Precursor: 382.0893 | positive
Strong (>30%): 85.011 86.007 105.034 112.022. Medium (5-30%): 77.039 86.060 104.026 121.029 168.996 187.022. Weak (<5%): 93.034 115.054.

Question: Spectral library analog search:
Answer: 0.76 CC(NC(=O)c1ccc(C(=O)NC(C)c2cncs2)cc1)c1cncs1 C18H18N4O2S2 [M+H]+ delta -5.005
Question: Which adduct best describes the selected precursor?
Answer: [M+H]+
Question: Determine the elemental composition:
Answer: C16H19N3O4S2
Question: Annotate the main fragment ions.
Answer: 112.022 C5H6NS+, 105.034 C7H5O+, 86.060 C4H8NO+, 86.007 C3H4NS+, 77.039 C6H5+
Question: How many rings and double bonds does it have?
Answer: 9
Question: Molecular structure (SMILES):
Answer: CC(NC(=O)c1cccc(S(=O)(=O)N2CCOCC2)c1)c1cncs1
Question: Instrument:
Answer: Bruker timsTOF Pro 2
Question: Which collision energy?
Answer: 60 eV
Question: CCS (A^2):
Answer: 199.2
